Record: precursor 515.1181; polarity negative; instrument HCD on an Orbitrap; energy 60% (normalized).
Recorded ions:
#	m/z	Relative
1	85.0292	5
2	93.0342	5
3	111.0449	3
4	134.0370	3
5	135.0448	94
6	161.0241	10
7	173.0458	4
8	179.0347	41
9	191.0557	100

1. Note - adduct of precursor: [M-H]-
2. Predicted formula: C25H24O12
3. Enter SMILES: O=C(C=Cc1ccc(O)c(O)c1)OC1CC(OC(=O)C=Cc2ccc(O)c(O)c2)(C(=O)O)CC(O)C1O
4. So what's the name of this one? Cynarin
